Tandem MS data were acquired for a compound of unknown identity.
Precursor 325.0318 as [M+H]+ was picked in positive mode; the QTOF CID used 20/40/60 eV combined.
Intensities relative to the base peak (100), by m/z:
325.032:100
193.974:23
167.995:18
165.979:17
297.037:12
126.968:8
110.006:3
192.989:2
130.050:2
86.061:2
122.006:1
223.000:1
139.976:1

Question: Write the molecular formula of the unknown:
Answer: C13H12N2O4S2
Question: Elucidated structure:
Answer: O=C(O)C1CN(C(=O)c2cnc(-c3cccs3)s2)CCO1
